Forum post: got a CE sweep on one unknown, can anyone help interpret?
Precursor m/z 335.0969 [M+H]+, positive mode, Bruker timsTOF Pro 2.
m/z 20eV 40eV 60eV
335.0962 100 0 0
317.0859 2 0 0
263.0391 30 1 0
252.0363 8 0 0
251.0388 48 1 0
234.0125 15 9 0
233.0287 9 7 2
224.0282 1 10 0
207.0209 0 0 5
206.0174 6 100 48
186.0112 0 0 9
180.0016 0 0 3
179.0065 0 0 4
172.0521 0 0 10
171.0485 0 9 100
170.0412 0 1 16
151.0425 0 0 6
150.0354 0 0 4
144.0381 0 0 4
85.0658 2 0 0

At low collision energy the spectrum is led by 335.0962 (C17H17ClFN2O2+); at high energy, 171.0485 (C11H6FN+) takes over.
FORMULA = C17H16ClFN2O2
SMILES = c1ccc(F)c(-c2ccc(C(=O)NC3CCOCC3)nc2)c1Cl
